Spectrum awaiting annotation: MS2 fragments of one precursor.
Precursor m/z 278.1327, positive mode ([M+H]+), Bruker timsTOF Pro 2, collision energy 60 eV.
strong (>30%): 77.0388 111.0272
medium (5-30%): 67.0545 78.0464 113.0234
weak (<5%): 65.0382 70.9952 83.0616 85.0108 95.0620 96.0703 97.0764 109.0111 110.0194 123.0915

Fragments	123.0915 C7H11N2+, 111.0272 C6H7S+, 85.0108 C4H5S+
Formula	C14H19N3OS
Rdbe	7
Smiles	c1cc(CNC2CCOC2c2nccn2C)sc1C
